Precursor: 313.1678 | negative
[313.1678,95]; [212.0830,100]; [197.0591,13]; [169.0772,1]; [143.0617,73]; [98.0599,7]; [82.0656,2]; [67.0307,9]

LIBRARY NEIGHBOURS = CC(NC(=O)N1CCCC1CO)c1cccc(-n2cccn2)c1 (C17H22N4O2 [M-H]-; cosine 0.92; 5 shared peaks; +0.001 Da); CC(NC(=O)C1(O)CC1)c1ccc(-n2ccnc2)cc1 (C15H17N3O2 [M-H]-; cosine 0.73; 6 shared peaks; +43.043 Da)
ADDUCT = [M-H]-
FORMULA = C17H22N4O2
GROUPS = alcohol, urea, benzene ring, pyrrolidine, imidazole
SMILES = CC(NC(=O)N1CCCC1CO)c1cccc(-n2ccnc2)c1
NAME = (2R)-2-(hydroxymethyl)-N-{1-[3-(1H-imidazol-1-yl)phenyl]ethyl}pyrrolidine-1-carboxamide
INSTRUMENT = Bruker timsTOF Pro 2
COLLISION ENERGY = 20/40/60 eV combined
CCS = 180.3
